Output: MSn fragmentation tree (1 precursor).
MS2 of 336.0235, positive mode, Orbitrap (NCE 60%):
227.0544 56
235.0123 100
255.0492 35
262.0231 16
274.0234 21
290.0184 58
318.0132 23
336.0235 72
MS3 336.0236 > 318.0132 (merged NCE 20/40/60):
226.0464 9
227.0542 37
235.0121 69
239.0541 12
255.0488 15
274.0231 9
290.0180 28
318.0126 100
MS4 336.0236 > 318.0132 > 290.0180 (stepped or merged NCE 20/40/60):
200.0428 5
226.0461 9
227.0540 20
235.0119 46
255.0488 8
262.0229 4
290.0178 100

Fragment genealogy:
C16H9ClF2NO3+ -(H2O)-> C16H7ClF2NO2+ -(CO)-> C15H7ClF2NO+
adduct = [M+H]+
formula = C16H8ClF2NO3
class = Quinolines and derivatives / Phenylquinolines
smiles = O=C(O)c1cn(-c2ccc(F)cc2)c2cc(Cl)c(F)cc2c1=O
